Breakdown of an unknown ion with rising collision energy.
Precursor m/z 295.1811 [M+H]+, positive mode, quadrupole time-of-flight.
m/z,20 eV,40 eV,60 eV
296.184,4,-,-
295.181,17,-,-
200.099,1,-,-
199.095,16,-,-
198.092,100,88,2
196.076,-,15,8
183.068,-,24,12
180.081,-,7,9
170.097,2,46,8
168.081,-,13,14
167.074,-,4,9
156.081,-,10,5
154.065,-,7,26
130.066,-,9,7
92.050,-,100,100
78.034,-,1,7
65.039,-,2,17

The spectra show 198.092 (C13H12NO+) as the strongest signal at low energy, with 92.050 (C6H6N+) taking its place at high energy.
Candidate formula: C19H22N2O. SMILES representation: c1ccc(COc2ccccc2CNC2C3CCCC32)nc1.
